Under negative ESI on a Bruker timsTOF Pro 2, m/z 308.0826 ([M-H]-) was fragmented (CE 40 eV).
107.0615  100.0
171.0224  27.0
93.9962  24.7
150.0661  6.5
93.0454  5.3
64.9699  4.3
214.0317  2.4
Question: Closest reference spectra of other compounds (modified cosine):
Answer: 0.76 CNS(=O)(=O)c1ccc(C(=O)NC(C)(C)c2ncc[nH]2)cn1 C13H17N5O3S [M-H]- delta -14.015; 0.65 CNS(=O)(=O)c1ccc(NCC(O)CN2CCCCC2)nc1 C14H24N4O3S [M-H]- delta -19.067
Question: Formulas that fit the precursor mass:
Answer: C7H18F2N3O6P (-0.8 ppm), C12H15N5O3S (+1.0 ppm), C11H18Cl2FN5 (-7.9 ppm), C14H13F2N3O3 (-8.5 ppm); 50 CHNOPSFCl formulas within 10 ppm
Question: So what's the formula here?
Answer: C12H15N5O3S
Question: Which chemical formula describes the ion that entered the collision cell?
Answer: C12H14N5O3S-
Question: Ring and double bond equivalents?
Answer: 8
Question: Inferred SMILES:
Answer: CNS(=O)(=O)c1ccc(C(=O)NC(C)c2cc[nH]n2)cn1
